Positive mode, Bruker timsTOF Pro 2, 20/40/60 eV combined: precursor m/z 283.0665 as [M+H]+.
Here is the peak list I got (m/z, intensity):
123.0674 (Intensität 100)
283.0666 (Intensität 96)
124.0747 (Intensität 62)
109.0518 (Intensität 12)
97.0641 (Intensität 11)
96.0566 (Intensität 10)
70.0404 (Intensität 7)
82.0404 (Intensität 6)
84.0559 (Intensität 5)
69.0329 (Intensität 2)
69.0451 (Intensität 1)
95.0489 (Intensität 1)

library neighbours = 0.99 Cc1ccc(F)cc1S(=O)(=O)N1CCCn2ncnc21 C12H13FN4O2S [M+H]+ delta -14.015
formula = C11H11FN4O2S
smiles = O=S(=O)(c1ccc(F)cc1)N1CCCn2ncnc21
